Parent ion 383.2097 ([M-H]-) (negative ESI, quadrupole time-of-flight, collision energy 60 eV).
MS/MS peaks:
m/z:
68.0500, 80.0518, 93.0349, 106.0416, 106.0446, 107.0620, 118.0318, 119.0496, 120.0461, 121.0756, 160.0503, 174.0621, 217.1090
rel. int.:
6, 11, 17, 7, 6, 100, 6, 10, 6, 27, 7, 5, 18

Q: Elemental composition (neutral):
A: C21H28N4O3
Q: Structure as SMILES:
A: COc1ccccc1CN1CCN(C(=O)c2n[nH]c3c2CC(C)OC3C)CC1
